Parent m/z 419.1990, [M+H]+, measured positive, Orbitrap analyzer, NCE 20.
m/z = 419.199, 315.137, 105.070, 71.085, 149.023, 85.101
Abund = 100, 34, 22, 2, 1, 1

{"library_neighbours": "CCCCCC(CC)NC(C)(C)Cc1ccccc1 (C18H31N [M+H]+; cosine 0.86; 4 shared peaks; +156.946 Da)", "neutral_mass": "418.1917", "formula": "C23H23FN6O", "smiles": "CC(Nc1nc(N2CCOCC2)c2cnn(-c3ccc(F)cc3)c2n1)c1ccccc1"}
